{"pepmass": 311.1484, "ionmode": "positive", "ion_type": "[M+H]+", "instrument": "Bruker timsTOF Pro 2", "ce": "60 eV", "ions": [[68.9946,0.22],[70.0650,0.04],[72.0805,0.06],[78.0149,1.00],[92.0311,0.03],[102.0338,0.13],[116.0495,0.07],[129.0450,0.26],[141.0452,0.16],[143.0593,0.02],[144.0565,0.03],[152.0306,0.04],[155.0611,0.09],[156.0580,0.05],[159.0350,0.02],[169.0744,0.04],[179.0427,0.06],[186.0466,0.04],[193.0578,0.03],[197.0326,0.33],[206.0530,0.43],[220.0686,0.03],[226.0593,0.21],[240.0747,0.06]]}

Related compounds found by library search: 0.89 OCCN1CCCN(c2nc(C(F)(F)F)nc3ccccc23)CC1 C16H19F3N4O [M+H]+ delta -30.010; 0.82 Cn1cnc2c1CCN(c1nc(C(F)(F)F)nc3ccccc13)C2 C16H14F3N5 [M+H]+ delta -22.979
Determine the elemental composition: C15H17F3N4
Which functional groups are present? tertiary amine; benzene ring; pyrimidine; trifluoromethyl
Candidate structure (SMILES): CN1CCCN(c2nc(C(F)(F)F)nc3ccccc23)CC1
